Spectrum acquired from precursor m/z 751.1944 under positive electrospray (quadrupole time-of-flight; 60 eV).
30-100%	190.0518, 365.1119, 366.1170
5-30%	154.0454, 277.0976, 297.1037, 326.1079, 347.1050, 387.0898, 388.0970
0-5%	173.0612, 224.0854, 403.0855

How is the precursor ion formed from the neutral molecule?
[2M+Na]+
What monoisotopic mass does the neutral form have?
364.1035
Formula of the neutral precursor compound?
C18H15F3N2O3
Can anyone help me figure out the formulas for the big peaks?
297.1037 C17H14FN2O2+; 277.0976 C17H13N2O2+
SMILES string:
O=C(Nc1ccccc1CC(F)(F)F)c1cccc(N2CCOC2=O)c1
